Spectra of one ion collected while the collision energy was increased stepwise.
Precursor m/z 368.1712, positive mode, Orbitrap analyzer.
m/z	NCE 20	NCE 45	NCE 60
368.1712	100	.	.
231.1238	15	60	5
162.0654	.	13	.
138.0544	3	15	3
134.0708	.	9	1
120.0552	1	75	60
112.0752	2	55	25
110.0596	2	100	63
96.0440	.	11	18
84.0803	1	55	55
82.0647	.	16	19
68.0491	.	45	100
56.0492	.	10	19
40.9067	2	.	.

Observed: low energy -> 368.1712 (C19H22N5O3+) base peak; high energy -> 68.0491 (C4H6N+) base peak.
Which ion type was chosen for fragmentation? [M+H]+. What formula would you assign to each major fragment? 231.1238 C12H15N4O+, 162.0654 C8H8N3O+, 138.0544 C7H8NO2+, 120.0552 C6H6N3+, 112.0752 C6H10NO+, 110.0596 C6H8NO+, 96.0440 C5H6NO+, 84.0803 C5H10N+. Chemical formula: C19H21N5O3. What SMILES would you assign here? Cc1noc(C)c1CC(=O)N1CCC(c2nc(-c3ccccn3)no2)CC1.
